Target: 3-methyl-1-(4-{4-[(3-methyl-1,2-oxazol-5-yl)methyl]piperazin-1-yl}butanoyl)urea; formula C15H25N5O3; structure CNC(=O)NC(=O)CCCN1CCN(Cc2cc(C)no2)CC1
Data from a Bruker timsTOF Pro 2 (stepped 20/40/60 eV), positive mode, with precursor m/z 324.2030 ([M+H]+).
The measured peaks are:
293.1616/100,250.1558/20,154.1110/7,112.0767/6,112.0403/6,96.0455/6,210.1247/5,99.0929/4,155.0825/3,86.0614/3,167.1190/3,98.0849/2
Ion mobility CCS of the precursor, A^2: 176.6
